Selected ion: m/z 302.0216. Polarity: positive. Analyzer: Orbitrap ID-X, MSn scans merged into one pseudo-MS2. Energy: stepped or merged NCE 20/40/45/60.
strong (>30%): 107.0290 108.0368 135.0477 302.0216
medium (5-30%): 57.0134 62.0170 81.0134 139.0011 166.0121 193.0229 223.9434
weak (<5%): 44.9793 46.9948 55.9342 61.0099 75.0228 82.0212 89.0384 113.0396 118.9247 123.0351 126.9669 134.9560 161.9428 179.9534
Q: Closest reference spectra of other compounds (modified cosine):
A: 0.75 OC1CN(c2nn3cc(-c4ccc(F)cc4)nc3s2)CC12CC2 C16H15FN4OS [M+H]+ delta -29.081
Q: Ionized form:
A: [M+H]+
Q: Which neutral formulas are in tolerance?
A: C14H8FN3S2 (-0.1 ppm), C12H10F2NO2PS (+1.8 ppm), C10H11ClF3NO2S (-2.6 ppm), C7H6F3N3O7 (-4.9 ppm); 29 CHNOPSFCl formulas within 5 ppm
Q: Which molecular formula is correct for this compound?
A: C14H8FN3S2
Q: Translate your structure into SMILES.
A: Fc1ccc(-c2cn3nc(-c4cccs4)sc3n2)cc1
